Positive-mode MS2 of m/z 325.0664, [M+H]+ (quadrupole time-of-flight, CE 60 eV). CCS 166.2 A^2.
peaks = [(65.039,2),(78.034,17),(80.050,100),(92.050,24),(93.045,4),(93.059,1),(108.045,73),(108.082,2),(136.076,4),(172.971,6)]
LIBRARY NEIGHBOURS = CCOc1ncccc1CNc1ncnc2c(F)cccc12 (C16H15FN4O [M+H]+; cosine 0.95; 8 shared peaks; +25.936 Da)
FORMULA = C13H17BrN4O
PRECURSOR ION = C13H18BrN4O+
SMILES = n1(C)cc(Br)c(CNCc2cccnc2OCC)n1
NAME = [(4-bromo-1-methyl-1H-pyrazol-3-yl)methyl][(2-ethoxypyridin-3-yl)methyl]amine
